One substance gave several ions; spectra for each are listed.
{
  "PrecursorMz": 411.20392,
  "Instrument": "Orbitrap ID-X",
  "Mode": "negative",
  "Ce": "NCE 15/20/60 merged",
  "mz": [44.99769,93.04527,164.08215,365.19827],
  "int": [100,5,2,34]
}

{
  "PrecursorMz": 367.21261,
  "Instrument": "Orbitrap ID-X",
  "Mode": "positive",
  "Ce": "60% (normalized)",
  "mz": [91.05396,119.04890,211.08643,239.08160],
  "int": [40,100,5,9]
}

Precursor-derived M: 366.2057 from 411.20392 as [M+HCOO]-; 366.2053 from 367.21261 as [M+H]+.
FORMULA	C21H26N4O2
FRAGMENTS	from the [M+HCOO]- precursor, 365.19827 C21H25N4O2-; 93.04527 C5H5N2-
SMILES	CCNC(=O)c1ccc(NCc2cccc(C(=O)N3CCCCC3)c2)nc1
